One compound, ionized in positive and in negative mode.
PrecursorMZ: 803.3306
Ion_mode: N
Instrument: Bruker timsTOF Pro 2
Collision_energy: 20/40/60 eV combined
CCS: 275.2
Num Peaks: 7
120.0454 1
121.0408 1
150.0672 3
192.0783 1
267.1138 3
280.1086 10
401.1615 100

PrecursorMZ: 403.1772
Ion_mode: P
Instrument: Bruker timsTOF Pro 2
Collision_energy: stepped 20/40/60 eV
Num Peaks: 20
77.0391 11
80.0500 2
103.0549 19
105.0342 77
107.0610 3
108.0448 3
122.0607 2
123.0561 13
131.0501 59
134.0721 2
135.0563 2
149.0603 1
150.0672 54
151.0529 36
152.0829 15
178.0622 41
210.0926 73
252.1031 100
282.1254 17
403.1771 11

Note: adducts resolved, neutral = 402.1689 from 803.3306 as [2M-H]-; 402.1699 from 403.1772 as [M+H]+.
Formula	C23H22N4O3
Fragments	from the [2M-H]- precursor, 401.1615 C23H21N4O3-, 280.1086 C16H14N3O2-, 150.0672 C7H8N3O-
Smiles	c1(C(=O)NC(CC(=O)N2CCc3nc[nH]c(=O)c3C2)c2ccccc2)ccccc1
Name	N-(3-oxo-3-{4-oxo-3H,4H,5H,6H,7H,8H-pyrido[4,3-d]pyrimidin-6-yl}-1-phenylpropyl)benzamide
